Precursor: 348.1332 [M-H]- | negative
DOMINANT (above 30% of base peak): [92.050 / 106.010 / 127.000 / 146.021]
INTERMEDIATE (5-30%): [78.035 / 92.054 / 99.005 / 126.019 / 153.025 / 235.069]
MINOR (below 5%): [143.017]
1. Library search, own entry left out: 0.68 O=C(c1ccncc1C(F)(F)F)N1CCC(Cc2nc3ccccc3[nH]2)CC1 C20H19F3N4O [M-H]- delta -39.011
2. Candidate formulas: C13H24N3O6P (+0.6 ppm), C18H18F3N3O (+0.8 ppm), C18H21F2N3S (-5.6 ppm), C18H24ClN3S (+7.2 ppm), C16H20FN5OS (+9.2 ppm); 63 CHNOPSFCl formulas within 10 ppm
3. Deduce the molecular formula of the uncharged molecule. C18H18F3N3O
4. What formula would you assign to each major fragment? 235.069 C12H9F2N2O-, 146.021 C6H3F3N-, 106.010 C6HFN-, 92.050 C6H6N-, 78.035 C5H4N-
5. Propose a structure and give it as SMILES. O=C(Nc1cc(F)c(F)cc1F)C1CCCCN1Cc1cccnc1
6. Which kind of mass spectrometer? Bruker timsTOF Pro 2
7. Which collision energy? 60 eV
8. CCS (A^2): 180.6
